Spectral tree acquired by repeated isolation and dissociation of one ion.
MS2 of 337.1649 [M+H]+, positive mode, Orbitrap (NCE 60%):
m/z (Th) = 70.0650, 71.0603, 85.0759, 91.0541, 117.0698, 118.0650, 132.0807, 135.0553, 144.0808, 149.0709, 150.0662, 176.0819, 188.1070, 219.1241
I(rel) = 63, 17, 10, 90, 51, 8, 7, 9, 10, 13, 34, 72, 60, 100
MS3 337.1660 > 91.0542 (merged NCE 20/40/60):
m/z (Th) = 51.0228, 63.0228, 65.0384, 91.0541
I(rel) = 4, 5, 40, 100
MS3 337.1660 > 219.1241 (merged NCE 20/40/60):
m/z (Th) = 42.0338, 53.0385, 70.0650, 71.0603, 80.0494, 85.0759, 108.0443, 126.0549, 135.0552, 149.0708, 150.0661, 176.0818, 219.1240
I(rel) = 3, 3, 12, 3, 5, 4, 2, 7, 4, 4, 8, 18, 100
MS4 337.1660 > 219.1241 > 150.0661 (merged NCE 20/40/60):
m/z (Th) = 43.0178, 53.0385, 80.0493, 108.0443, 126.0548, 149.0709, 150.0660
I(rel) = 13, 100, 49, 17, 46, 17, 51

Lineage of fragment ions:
C19H21N4O2+ -(C12H14N4O2)-> C7H7+
C19H21N4O2+ -(C8H6O)-> C11H15N4O+ -(C4H7N)-> C7H8N3O+
Write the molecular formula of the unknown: C19H20N4O2
Connectivity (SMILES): c1cccc(CC(=O)N2CCN(c3nc4nc(C)ccc4o3)CC2)c1
